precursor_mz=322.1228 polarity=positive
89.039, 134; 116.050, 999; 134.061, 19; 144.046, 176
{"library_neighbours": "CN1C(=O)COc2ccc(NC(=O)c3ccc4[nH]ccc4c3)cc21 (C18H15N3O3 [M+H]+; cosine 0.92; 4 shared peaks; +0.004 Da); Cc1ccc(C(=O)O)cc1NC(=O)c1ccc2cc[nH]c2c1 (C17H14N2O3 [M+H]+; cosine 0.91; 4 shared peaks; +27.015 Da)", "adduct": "[M+H]+", "candidate_formulas": "C13H13F2N7O (+1.7 ppm), C9H18F3N3O6 (+2.3 ppm), C15H19N3O3S (+2.5 ppm), C12H17F2N3O5 (+5.9 ppm), C16H20NO4P (+7.9 ppm); 52 CHNOPSFCl formulas within 10 ppm", "formula": "C15H19N3O3S", "groups": "amide; sulfonamide; benzene ring; indole; pyrrolidine", "smiles": "CS(=O)(=O)N1CCCC1CNC(=O)c1cccc2cc[nH]c12", "instrument": "Bruker timsTOF Pro 2", "collision_energy": "60 eV", "ccs": "171.1"}
